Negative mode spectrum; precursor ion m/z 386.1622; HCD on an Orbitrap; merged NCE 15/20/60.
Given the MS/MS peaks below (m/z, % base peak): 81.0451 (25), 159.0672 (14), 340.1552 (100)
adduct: [M+HCOO]-
candidate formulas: C21H19N5 (-0.1 ppm), C11H28N5O3PS (-3.1 ppm), C10H22ClF2N9 (-4.3 ppm); 20 CHNOPSFCl formulas within 5 ppm
formula: C21H19N5
smiles: Cc1nccn1-c1cc(NC(c2ccccc2)c2ccccc2)ncn1
name: N-(diphenylmethyl)-6-(2-methyl-1H-imidazol-1-yl)pyrimidin-4-amine
